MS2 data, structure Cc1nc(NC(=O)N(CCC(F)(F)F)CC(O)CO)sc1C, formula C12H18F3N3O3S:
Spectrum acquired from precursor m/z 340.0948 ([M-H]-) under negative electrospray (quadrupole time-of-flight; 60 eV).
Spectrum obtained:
strong (>30%): 110.041 112.010 [C4H4N2S-] 127.034 [C5H7N2S-]
medium (5-30%): 71.014 [C3H3O2-] 90.034 100.022
weak (<5%): 93.047 100.024
CCS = 177.4
